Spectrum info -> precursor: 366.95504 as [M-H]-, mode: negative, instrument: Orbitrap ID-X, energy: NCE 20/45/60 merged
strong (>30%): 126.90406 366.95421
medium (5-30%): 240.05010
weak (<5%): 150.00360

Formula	C11H8F3IN2O
Smiles	Cc1cc(I)ccc1-n1[nH]c(C(F)(F)F)cc1=O
